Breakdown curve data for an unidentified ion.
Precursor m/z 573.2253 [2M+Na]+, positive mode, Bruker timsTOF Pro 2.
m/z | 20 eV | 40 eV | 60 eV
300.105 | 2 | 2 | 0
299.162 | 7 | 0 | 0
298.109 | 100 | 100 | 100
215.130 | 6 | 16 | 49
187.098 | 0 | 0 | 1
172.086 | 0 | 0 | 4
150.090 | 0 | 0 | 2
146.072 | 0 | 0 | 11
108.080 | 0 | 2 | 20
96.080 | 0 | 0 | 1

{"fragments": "298.109 C12H21NNaO4S+; 108.080 C7H10N+", "formula": "C12H21NO4S", "smiles": "C(=O)(CS(=O)(=O)C1CCOCC1)N1CCCCC1"}
